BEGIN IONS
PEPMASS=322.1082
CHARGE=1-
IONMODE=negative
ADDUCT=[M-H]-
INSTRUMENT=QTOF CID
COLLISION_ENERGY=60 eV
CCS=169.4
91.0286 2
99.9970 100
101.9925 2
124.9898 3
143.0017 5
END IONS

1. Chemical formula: C14H18ClN5O2
2. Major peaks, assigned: 143.0017 C5H4ClN2O-, 99.9970 C4H3ClN-
3. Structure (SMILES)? c1c(Cl)c[nH]c1C(=O)NCC1CC(c2nncn2C)CC1O
